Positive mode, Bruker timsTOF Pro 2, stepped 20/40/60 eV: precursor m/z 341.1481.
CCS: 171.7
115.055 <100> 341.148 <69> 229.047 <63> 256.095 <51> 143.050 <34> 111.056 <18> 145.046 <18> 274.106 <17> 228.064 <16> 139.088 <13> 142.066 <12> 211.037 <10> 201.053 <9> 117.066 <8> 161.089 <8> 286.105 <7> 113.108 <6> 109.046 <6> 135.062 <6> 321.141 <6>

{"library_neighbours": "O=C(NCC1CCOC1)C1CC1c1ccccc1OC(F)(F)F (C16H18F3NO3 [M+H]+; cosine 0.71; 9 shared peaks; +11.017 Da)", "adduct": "[M+H]+", "formula": "C17H19F3N2O2", "fragments": "274.106 C13H15F3NO2+; 256.095 C13H13F3NO+; 229.047 C11H8F3O2+; 228.064 C11H9F3NO+; 145.046 C7H7F2O+", "name": "N-(2-cyano-2-methylethyl)-N-ethyl-2-[2-(trifluoromethoxy)phenyl]cyclopropane-1-carboxamide", "smiles": "CCN(CC(C)C#N)C(=O)C1CC1c1ccccc1OC(F)(F)F"}
